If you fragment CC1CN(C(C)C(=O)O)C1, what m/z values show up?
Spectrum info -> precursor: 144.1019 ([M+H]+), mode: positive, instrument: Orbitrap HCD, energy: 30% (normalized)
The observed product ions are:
major: m/z 56.0492, 98.0960
moderate: m/z 44.0493, 55.0540, 74.0597, 102.0546, 144.1016
minor: m/z 69.0695
